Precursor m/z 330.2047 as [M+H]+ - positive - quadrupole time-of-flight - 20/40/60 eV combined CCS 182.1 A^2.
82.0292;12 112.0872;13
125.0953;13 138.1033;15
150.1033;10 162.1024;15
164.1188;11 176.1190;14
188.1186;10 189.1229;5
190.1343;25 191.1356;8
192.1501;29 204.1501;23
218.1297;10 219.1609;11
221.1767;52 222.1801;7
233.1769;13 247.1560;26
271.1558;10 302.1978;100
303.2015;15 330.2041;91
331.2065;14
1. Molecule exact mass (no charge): 329.1964
2. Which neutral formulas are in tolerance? C16H23N7O (+3.1 ppm), C11H29FN5O3P (-5.4 ppm), C15H27N3O5 (+7.1 ppm), C15H30F3NOS (-7.9 ppm); 22 CHNOPSFCl formulas within 10 ppm
3. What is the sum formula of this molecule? C16H23N7O
4. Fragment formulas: 247.1560 C13H19N4O+, 221.1767 C12H21N4+, 204.1501 C12H18N3+, 192.1501 C11H18N3+, 190.1343 C11H16N3+, 176.1190 C10H14N3+, 162.1024 C9H12N3+, 138.1033 C7H12N3+
5. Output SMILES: CC(C)c1n[nH]c(C2CN(C(=O)c3cnnn3C)CC2C2CC2)n1
